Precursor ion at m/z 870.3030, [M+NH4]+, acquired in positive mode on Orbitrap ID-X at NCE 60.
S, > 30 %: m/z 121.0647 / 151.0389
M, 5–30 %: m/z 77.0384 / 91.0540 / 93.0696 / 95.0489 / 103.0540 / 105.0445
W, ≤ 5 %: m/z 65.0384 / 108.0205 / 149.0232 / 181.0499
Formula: C39H48O21
Class: Hydrolyzable tannins
Smiles: COC(=O)C1=COC(OC2OC(CO)C(O)C(O)C2O)C(=CCOC(=O)c2ccc(OC3OC(CO)C(O)C(O)C3O)c(OC)c2)C1CC(=O)OCCc1ccc(O)cc1
